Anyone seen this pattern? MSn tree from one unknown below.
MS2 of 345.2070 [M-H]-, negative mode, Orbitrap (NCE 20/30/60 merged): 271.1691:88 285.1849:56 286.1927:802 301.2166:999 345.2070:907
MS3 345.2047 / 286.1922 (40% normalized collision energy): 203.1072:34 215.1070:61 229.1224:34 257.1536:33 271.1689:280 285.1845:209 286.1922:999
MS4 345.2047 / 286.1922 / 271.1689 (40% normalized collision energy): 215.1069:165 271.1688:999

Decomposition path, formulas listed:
C21H29O4-, minus C2H3O2 gives C19H26O2-, minus CH3 gives C18H23O2-
1. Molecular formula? C21H30O4
2. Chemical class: Diterpenoids
3. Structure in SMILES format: COc1c(C(C)C)cc2c(c1O)C1(C(=O)O)CCCC(C)(C)C1CC2
4. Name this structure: 12-O-Methylcarnosic acid
